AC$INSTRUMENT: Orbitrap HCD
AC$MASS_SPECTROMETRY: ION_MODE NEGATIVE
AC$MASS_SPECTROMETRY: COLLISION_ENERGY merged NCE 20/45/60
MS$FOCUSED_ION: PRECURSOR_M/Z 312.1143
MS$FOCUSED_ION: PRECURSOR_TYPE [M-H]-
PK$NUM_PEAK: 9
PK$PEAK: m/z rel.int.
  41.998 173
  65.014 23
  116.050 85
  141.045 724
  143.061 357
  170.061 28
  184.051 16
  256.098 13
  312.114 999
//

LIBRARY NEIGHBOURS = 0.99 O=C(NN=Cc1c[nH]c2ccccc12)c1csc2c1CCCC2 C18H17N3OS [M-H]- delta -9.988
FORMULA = C20H15N3O
PRECURSOR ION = C20H14N3O-
FRAGMENTS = 143.061 C9H7N2-; 141.045 C9H5N2-; 41.998 CNO-
DIAGNOSTIC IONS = 41.998 = cyanate
SMILES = O=C(NN=Cc1c[nH]c2ccccc12)c1cccc2ccccc12
